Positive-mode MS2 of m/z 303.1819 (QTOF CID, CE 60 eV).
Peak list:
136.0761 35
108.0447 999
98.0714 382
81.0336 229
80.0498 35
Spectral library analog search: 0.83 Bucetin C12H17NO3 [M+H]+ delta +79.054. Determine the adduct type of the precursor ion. [M+H]+. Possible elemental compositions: C16H22N4O2 (+1.2 ppm), C16H30OS2 (+2.7 ppm), C11H23ClN8 (+4.0 ppm); 15 CHNOPSFCl formulas within 10 ppm. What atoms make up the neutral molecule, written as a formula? C16H22N4O2. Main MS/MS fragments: 136.0761 C8H10NO+, 108.0447 C6H6NO+, 98.0714 C4H8N3+, 80.0498 C5H6N+. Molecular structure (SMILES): CCOc1ccc(NC(=O)CC(C)n2nc(C)nc2C)cc1. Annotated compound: 3-(3,5-dimethyl-1H-1,2,4-triazol-1-yl)-N-(4-ethoxyphenyl)butanamide.
